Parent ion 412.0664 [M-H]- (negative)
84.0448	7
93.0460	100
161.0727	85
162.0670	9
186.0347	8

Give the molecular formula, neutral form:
C20H20BrN3O2
Interpreted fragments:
162.0670 C8H8N3O-; 161.0727 C9H9N2O-; 93.0460 C5H5N2-
Which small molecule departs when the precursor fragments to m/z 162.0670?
C12H11BrO
Structure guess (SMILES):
O=C(NC1CC(c2ccc(Br)cc2)C1)c1ccnc(NC(=O)C2CC2)c1
Instrument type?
Bruker timsTOF Pro 2
CE:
60 eV
Collision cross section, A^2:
203.8
